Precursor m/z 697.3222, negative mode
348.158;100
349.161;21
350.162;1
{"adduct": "[2M-H]-", "formula": "C18H19N7O", "rdbe": "13", "instrument": "Bruker timsTOF Pro 2", "collision_energy": "40 eV", "ccs": "258.0"}
